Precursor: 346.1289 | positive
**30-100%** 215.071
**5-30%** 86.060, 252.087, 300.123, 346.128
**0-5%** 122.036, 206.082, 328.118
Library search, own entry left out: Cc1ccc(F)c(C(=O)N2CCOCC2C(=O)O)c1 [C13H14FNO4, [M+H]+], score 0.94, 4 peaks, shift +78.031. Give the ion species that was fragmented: [M+H]+. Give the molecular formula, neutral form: C18H19NO6. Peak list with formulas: 300.123 C17H18NO4+, 252.087 C12H14NO5+, 215.071 C13H11O3+, 86.060 C4H8NO+. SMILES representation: Cc1oc(C(=O)N2CCOCC2C(=O)O)cc1COc1ccccc1. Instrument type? Bruker timsTOF Pro 2. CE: 20 eV. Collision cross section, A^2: 182.7.
